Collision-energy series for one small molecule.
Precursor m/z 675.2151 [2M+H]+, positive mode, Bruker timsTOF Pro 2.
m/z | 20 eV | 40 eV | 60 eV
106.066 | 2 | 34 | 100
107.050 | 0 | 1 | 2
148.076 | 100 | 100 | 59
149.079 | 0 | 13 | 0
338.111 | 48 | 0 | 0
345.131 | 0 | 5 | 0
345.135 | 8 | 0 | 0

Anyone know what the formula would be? C16H14F3N3O2. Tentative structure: CC(=O)Nc1ccc(CNC(=O)c2ccc(C(F)(F)F)cn2)cc1.
